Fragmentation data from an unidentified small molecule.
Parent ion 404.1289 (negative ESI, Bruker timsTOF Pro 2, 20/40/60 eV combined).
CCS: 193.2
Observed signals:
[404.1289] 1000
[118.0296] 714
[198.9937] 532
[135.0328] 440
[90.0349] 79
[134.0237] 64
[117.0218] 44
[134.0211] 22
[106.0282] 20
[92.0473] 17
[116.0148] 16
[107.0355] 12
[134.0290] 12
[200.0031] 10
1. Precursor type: [M-H]-
2. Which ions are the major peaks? 198.9937 C7H5NO4S-, 135.0328 C7H5NO2-, 134.0237 C7H4NO2-, 118.0296 C7H4NO-, 90.0349 C6H4N-
3. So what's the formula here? C19H23N3O5S
4. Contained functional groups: tertiary amine; aniline nitrogen; nitro; sulfonamide; benzene ring; morpholine
5. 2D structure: Cc1ccc(S(=O)(=O)N(CCN2CCOCC2)c2ccccc2)cc1[N+](=O)[O-]
6. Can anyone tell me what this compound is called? 4-methyl-N-[2-(morpholin-4-yl)ethyl]-3-nitro-N-phenylbenzene-1-sulfonamide
